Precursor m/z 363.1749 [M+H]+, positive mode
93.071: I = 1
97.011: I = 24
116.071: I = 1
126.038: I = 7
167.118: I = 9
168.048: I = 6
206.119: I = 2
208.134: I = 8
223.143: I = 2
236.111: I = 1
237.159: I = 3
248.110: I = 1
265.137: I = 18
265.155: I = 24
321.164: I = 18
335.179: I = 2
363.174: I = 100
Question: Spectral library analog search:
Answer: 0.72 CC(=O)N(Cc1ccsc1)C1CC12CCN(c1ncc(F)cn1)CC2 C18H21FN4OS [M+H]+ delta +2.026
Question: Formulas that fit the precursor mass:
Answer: C27H22O (+1.5 ppm), C19H26N2O3S (+3.3 ppm), C19H26F4S (-4.2 ppm); 72 CHNOPSFCl formulas within 10 ppm
Question: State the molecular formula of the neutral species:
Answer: C19H26N2O3S
Question: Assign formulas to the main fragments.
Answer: 265.155 C14H21N2O3+; 265.137 C14H21N2OS+; 97.011 C5H5S+
Question: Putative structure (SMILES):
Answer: CC(=O)N(Cc1ccsc1)C1CC12CCN(C(=O)C1CCCO1)CC2
Question: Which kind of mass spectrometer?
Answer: Bruker timsTOF Pro 2
Question: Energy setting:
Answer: 20 eV
Question: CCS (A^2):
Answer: 185.5
